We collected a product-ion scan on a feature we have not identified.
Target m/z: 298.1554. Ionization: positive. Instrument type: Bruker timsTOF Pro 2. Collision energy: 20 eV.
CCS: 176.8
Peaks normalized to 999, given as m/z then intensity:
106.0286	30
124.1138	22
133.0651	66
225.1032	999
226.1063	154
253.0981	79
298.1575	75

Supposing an [M+H]+ ion, M works out to 298.1554 - 1.0073 = 297.1481 Da.
formula_candidates=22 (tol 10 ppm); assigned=C17H19N3O2; error=+1.3 ppm; rdbe=10
Reading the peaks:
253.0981 C15H13N2O2+, loss of dimethylamine or ethylamine (C2H7N)
225.1032 C14H13N2O+, loss of C3H7NO
133.0651 C9H9O+, loss of C8H11N3O
Fragment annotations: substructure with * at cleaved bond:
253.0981 *C(=O)C(Cc1ccccc1)NC(=O)c1cccnc1
225.1032 *C(Cc1ccccc1)NC(=O)c1cccnc1
133.0651 *C(=O)C(*)Cc1ccccc1
Assigned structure CN(C)C(=O)C(Cc1ccccc1)NC(=O)c1cccnc1; molecular formula C17H19N3O2.
